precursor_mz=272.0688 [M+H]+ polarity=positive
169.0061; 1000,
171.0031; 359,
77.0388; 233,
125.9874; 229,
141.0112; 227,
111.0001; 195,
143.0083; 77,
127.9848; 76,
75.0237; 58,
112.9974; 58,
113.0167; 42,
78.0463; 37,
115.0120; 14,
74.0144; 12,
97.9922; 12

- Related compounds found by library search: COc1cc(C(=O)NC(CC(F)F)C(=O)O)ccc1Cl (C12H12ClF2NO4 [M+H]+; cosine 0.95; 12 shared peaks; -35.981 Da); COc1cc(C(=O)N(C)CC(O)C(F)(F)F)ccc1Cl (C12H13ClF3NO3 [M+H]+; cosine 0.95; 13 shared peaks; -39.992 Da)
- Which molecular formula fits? C12H14ClNO4
- Assign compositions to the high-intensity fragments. 169.0061 C8H6ClO2+; 141.0112 C7H6ClO+; 125.9874 C6H3ClO+; 111.0001 C6H4Cl+; 77.0388 C6H5+
- Which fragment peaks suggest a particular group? 77.0388 = phenyl
- Compute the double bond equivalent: 6
- Predicted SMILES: CCN(CC(=O)O)C(=O)c1ccc(Cl)c(OC)c1
- What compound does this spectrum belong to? 2-[1-(4-chloro-3-methoxyphenyl)-N-ethylformamido]acetic acid
- Which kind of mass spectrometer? Bruker timsTOF Pro 2
- Energy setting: 20/40/60 eV combined
- Collision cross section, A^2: 159.1
